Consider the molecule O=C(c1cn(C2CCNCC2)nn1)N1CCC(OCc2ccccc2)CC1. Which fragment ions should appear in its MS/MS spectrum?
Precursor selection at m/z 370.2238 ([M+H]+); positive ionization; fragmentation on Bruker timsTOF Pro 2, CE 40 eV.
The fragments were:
82.066 | 21
84.082 | 83
91.055 | 100
123.093 | 3
151.087 | 5
192.139 | 3
195.090 | 3
287.151 | 3
CCS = 193.4
